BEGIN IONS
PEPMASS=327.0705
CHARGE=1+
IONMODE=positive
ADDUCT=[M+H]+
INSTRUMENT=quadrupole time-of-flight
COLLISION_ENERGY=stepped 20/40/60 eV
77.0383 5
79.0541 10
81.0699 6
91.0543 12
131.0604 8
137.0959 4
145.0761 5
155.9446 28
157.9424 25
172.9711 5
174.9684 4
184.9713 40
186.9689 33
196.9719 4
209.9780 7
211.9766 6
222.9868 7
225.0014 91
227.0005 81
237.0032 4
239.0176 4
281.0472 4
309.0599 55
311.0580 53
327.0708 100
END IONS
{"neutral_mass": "326.0630", "formula": "C14H19BrN2O2", "fragments": "309.0599 C14H18BrN2O+; 225.0014 C9H10BrN2+; 184.9713 C6H6BrN2+", "smiles": "OC1CCOCC1C1CCCN1c1ccc(Br)cn1"}
